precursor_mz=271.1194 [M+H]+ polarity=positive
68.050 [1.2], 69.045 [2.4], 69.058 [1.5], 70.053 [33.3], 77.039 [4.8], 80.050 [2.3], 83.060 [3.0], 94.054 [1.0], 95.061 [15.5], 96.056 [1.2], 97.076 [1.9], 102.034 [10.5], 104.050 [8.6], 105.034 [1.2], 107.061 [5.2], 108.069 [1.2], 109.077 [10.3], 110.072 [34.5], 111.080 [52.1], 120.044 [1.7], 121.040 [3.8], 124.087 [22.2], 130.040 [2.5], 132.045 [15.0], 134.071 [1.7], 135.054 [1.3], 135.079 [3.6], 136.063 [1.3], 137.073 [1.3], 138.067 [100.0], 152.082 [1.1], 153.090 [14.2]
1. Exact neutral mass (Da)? 270.1117
2. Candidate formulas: C6H16ClFN8O (+0.6 ppm), C14H14N4O2 (+1.7 ppm), C14H22OS2 (+3.4 ppm); 22 CHNOPSFCl formulas within 10 ppm
3. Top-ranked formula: C14H14N4O2
4. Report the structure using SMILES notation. Cc1n[nH]c(C)c1NC(=O)COc1ccccc1C#N
5. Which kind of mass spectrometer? Bruker timsTOF Pro 2
6. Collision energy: 40 eV
7. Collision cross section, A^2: 166.7
